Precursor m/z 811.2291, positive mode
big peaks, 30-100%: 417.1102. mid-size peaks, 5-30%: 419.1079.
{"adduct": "[2M+Na]+", "formula": "C21H19ClN4O2", "instrument": "Bruker timsTOF Pro 2", "collision_energy": "40 eV", "ccs": "281.6"}
